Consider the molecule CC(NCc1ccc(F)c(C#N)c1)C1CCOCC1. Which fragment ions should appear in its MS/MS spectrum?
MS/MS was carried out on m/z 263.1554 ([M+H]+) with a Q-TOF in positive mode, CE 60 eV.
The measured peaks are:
134.0404:83[C8H5FN+] 114.0344:10[C8H4N+] 108.0391:2[C7H5F+] 108.0245:16 107.0295:100[C7H4F+] 95.0865:7[C7H11+] 93.0702:3[C7H9+] 83.0287:3 79.0541:8[C6H7+] 77.0388:5[C6H5+] 67.0545:9[C5H7+]
